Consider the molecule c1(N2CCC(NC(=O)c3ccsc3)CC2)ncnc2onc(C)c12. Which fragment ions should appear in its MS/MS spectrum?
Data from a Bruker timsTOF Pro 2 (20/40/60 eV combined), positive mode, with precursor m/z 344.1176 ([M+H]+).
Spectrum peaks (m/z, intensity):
# 30-100%
344.1180 [C16H18N5O2S+] 186.0671 [C10H8N3O+] 110.9909 [C5H3OS+] 217.1092 [C11H13N4O+]
# 5-30%
159.0563 187.0657 163.0628 [C7H7N4O+] 131.0616 116.0505 104.0504
# 0-5%
80.0140 80.0505 [C5H6N+] 174.0671 [C9H8N3O+] 132.0458 107.0250 143.0611
